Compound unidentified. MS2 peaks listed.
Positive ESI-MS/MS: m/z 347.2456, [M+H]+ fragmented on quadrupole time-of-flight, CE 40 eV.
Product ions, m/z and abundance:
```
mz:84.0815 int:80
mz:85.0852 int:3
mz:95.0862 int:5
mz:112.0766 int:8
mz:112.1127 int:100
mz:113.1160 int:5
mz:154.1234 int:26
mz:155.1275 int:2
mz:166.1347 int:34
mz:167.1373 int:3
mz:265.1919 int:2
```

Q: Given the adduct [M+H]+, what is the neutral mass? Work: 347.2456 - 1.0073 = 346.2383 Da.
Within 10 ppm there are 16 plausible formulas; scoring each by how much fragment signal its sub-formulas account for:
C17H35N2O3P -0.6 ppm, 95%
C16H31FN4O3 +0.9 ppm, 96%
C19H30N4O2 +4.2 ppm, 96%
C12H27FN10O +8.6 ppm, 97%
Result: C19H30N4O2 (+4.2 ppm, RDBE 7). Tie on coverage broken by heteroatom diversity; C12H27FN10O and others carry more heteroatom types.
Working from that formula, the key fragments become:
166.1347 C9H16N3+, loss of C10H15NO2
154.1234 C9H16NO+, loss of C10H15N3O
112.1127 C7H14N+, loss of C12H17N3O2
112.0766 C6H10NO+, loss of C13H21N3O
84.0815 C5H10N+, loss of C14H21N3O2
The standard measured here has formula C19H30N4O2 and structure CC(=O)NC1(C(=O)N2CCCC2Cn2cc(C)cn2)CCC(C)CC1.
